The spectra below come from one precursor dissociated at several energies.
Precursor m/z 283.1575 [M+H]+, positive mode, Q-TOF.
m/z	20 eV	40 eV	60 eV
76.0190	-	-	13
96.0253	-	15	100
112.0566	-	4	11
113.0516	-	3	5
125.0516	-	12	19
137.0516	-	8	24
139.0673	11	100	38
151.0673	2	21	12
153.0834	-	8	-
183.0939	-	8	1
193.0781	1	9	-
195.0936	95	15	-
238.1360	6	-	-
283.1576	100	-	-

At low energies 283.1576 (C13H20FN4O2+) dominates the spectrum; 96.0253 (C5H3FN+) does so at high energies.
{"fragments": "195.0936 C10H12FN2O+, 151.0673 C8H8FN2+, 139.0673 C7H8FN2+, 137.0516 C7H6FN2+, 125.0516 C6H6FN2+, 96.0253 C5H3FN+", "formula": "C13H19FN4O2", "smiles": "CN(CC(N)=O)CC1CN(c2ccc(F)cn2)CCO1", "name": "2-({[4-(5-fluoropyridin-2-yl)morpholin-2-yl]methyl}(methyl)amino)acetamide"}
